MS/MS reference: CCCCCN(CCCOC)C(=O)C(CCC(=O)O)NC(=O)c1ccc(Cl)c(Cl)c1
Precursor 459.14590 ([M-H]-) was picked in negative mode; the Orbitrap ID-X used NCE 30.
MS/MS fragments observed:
strong (>30%): 188.95120 255.99283 299.98239 387.12314 237.98248 227.96188 459.14395 187.96721
